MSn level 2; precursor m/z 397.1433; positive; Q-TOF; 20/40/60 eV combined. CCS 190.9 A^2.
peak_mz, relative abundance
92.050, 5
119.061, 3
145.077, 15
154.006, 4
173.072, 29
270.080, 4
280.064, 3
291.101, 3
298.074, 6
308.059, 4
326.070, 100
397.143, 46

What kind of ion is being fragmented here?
[M+H]+
Determine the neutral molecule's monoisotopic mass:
396.1353
Formula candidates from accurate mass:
C21H21ClN4O2 (+1.8 ppm), C10H20F4N6O6 (-5.1 ppm), C20H25ClO6 (+5.2 ppm); 160 CHNOPSFCl formulas within 10 ppm
Elemental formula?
C21H21ClN4O2
Interpreted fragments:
326.070 C17H13ClN3O2+; 308.059 C17H11ClN3O+; 298.074 C16H13ClN3O+; 280.064 C16H11ClN3+; 270.080 C15H13ClN3+; 154.006 C7H5ClNO+; 145.077 C9H9N2+; 92.050 C6H6N+
Structure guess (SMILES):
Cc1cccn2c(=O)cc(CNc3ccc(Cl)cc3C(=O)N3CCCC3)nc12
